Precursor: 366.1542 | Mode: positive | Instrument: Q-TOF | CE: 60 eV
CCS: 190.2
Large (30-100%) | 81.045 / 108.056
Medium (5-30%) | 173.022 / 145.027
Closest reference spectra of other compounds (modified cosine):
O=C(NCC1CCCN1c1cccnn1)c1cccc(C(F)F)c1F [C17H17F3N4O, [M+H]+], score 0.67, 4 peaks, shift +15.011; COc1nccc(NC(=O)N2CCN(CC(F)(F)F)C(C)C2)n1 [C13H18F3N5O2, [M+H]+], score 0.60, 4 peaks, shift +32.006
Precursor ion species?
[M+H]+
Write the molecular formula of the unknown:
C17H18F3N5O
Which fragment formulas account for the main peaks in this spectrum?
173.022 C8H4F3O+, 145.027 C7H4F3+, 108.056 C5H6N3+, 81.045 C4H5N2+
Which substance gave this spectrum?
5-({4-[3-(trifluoromethyl)benzoyl]piperazin-1-yl}methyl)pyrazin-2-amine
Deduced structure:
N1(C(=O)c2cccc(C(F)(F)F)c2)CCN(Cc2cnc(N)cn2)CC1
